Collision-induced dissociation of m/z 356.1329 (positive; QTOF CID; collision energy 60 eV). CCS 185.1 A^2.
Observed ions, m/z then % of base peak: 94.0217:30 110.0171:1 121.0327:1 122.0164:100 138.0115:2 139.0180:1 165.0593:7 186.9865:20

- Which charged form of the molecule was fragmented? [M+H]+
- From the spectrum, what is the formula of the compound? C17H22FNO4S
- How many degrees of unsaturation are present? 7
- SMILES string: CC1COCCN1C(=O)c1cc(S(=O)(=O)C2CCCC2)ccc1F
